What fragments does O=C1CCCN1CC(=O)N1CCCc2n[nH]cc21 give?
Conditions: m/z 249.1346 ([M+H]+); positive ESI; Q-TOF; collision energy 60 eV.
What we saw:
tall (>30%): 98.0606 [C5H8NO+],70.0657 [C4H8N+]
medium (5-30%): 96.0561 [C4H6N3+],69.0337 [C4H5O+]
short (<5%): 107.0617 [C6H7N2+],97.0767 [C5H9N2+],80.0498 [C5H6N+],68.0501 [C4H6N+]
CCS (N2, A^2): 156.7
